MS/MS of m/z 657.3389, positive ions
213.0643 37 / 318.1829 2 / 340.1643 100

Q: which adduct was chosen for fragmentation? [2M+Na]+
Give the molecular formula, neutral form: C17H23N3O3
Give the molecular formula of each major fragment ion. 340.1643 C17H23N3NaO3+
Substructures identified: carboxylic acid, amide, benzene ring, pyrazole
Compound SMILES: Cn1nc(CC(=O)N(CC(=O)O)CC(C)(C)C)c2ccccc21
MS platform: Bruker timsTOF Pro 2
CE: stepped 20/40/60 eV
Collision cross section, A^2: 252.9
